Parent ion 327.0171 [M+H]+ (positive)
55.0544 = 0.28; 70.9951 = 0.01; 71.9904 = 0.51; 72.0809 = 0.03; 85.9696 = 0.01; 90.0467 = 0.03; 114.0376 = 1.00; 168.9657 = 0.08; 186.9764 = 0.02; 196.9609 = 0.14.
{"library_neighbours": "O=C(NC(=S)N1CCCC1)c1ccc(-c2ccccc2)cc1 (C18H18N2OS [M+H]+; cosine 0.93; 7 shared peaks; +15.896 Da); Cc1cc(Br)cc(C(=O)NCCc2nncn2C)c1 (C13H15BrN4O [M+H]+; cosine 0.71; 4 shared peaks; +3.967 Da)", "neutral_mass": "326.0088", "formula": "C13H15BrN2OS", "fragments": "196.9609 C8H6BrO+; 168.9657 C7H6Br+; 114.0376 C5H8NS+; 90.0467 C7H6+; 71.9904 C2H2NS+; 55.0544 C4H7+", "smiles": "C1CCCN1C(=S)NC(=O)c1ccc(C)c(Br)c1", "instrument": "Orbitrap ID-X", "collision_energy": "NCE 60%"}
